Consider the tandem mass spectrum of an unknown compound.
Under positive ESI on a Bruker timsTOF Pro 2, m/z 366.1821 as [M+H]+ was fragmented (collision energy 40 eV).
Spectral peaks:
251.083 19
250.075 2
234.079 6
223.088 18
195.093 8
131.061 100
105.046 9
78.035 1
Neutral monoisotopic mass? 365.1739
Precursor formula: C21H24N3O3+
MS2 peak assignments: 251.083 C15H11N2O2+; 223.088 C14H11N2O+; 131.061 C8H7N2+
How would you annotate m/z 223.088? C14H11N2O+
Loss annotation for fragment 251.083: C6H13NO
Assigned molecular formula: C21H23N3O3
double_bond_equivalents: 12
Anyone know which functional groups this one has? amide; benzene ring; pyridine; imidazole
Structure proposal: C(=O)(c1cccc(OCc2cn3ccccc3n2)c1)N(C)CC1CCOC1
